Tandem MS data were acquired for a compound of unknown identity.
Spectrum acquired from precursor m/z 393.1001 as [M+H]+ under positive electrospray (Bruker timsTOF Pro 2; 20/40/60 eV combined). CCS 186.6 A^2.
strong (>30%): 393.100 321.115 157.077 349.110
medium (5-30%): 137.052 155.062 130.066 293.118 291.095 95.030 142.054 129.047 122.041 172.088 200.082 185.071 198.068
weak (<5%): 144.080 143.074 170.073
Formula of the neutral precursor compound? C20H13FN4O4
Annotated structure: n12nc(-c3ccc(F)cc3)c(=O)nc1-c1ccccc1N1C(=O)CCC12C(=O)O
